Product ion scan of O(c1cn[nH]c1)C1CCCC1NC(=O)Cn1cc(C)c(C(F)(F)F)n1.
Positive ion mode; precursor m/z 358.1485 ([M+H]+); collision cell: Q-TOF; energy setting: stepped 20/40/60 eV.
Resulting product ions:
84.0819(30)[C5H10N+] 96.0818(17)[C6H10N+] 163.0486(95)[C6H6F3N2+] 272.0961(14) 274.1164(64)[C12H15F3N3O+] 318.1370(48)[C15H17FN5O2+] 338.1426(100)[C15H18F2N5O2+] 358.1488(47)[C15H19F3N5O2+]
Ion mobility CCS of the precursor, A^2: 174.6
